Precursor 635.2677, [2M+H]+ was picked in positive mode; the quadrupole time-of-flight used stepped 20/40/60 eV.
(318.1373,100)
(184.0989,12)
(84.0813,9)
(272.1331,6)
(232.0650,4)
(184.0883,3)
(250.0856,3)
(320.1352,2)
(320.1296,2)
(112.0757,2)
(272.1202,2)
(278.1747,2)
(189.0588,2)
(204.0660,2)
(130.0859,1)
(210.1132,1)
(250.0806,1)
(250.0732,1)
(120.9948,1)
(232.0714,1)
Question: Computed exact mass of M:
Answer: 317.1297
Question: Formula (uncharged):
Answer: C14H23NO5S
Question: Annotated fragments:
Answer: 318.1373 C14H24NO5S+, 232.0650 C9H14NO4S+, 84.0813 C5H10N+
Question: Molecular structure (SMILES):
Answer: CC1(C(=O)O)CCN(C(=O)CCS(=O)(=O)C2CCCC2)C1
